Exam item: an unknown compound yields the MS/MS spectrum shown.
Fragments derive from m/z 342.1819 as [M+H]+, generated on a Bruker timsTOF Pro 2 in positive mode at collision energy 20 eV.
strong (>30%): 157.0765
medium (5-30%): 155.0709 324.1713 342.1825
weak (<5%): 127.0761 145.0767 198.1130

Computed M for [M+H]+: 342.1819 - 1.0073 = 341.1746
Exam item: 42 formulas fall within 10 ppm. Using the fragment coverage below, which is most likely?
C12H23N9OS 0.0 ppm, 100%
C19H23N3O3 +2.0 ppm, 100%
C17H28NO4P -2.8 ppm, 100%
C18H28ClNO3 -3.4 ppm, 100%
Fragment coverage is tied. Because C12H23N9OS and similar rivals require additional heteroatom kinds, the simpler C19H23N3O3 is chosen (+2.0 ppm; RDBE 10).
Can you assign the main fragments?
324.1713 C19H22N3O2+, loss of water (H2O)
157.0765 C10H9N2+, loss of C9H15NO3
155.0709 C8H11O3+, loss of C11H13N3
145.0767 C9H9N2+, loss of C10H15NO3
Here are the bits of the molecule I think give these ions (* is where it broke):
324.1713 *C(=O)C1CCCC(C(=O)N(C)Cc2cnn(-c3ccccc3)c2)C1
157.0765 *Cc1cnn(-c2ccccc2)c1
155.0709 *C(=O)C1CCCC(C(=O)O)C1
145.0767 *c1cnn(-c2ccccc2)c1
Best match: CN(Cc1cnn(-c2ccccc2)c1)C(=O)C1CCCC(C(=O)O)C1 [C19H23N3O3]
